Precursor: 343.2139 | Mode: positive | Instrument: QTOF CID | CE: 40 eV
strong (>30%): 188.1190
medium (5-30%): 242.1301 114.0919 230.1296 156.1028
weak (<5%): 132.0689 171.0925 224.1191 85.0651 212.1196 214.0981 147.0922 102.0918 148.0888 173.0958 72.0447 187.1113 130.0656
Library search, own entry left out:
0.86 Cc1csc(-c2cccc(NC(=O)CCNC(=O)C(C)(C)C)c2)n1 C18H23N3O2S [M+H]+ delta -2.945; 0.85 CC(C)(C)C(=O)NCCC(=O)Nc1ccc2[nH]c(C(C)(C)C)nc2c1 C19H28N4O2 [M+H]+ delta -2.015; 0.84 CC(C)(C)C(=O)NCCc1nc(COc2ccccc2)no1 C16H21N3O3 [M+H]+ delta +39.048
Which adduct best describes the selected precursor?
[M+H]+
State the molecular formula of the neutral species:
C19H26N4O2
What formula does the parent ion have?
C19H27N4O2+
Which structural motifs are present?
amide, benzene ring, pyrazole
Structure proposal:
Cc1cc(C)n(-c2cccc(NC(=O)CCNC(=O)C(C)(C)C)c2)n1
Give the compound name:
N-(2-{[3-(3,5-dimethyl-1H-pyrazol-1-yl)phenyl]carbamoyl}ethyl)-2,2-dimethylpropanamide
